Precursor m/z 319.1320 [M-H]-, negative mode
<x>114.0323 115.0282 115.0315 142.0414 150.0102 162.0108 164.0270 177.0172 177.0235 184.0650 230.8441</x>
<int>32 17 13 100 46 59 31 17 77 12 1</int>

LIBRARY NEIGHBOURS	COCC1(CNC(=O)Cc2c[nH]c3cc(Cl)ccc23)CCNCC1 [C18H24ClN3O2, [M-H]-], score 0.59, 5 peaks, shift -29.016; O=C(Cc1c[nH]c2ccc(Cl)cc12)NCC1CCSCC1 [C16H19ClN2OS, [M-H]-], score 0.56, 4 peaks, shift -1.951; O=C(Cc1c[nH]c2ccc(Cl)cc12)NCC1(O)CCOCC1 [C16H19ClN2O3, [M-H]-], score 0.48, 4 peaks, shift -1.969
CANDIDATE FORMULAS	C16H20F4O2 (-2.1 ppm), C16H21ClN4O (-3.5 ppm), C16H20N2O5 (+6.4 ppm), C15H26Cl2N2O (-9.2 ppm); 47 CHNOPSFCl formulas within 10 ppm
FORMULA	C16H21ClN4O
SMILES	N1(C)CCN(C(=O)Cc2c[nH]c3cc(Cl)ccc23)C(CN)C1
INSTRUMENT	Bruker timsTOF Pro 2
COLLISION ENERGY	60 eV
CCS	185.3
